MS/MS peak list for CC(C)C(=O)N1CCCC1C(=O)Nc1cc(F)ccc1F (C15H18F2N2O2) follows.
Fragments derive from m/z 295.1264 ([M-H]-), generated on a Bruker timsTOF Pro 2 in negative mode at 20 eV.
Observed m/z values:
(295.1259 999) "C15H17F2N2O2-"
(225.0841 863) "C11H11F2N2O-"
(275.1195 212) "C15H16FN2O2-"
(205.0779 106) "C11H10FN2O-"
(247.0893 90) "C13H12FN2O2-"
(136.0204 70) "C7H3FNO-"
(128.0323 35) "C6H4F2N-"
(125.0286 31)
Ion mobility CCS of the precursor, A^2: 167.6
